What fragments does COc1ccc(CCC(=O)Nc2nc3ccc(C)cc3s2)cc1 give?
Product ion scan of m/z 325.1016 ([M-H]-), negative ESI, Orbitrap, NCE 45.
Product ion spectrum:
266.0661 ... 4 C16H12NOS- | 163.0337 ... 100 C8H7N2S- | 162.0258 ... 9 C8H6N2S- | 136.0225 ... 5 C7H6NS-
